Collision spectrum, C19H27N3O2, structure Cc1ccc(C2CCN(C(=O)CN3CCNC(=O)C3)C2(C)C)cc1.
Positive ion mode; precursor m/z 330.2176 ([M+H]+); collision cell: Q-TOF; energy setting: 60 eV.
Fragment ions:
INTENSE: 85.0762, 131.0858
MODERATE: 113.0716, 91.0548, 105.0706, 129.0699, 116.0613, 145.1008
FAINT: 144.0938, 143.0867, 115.0542, 119.0868, 130.0783, 117.0700, 173.1324
Collision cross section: 189.7
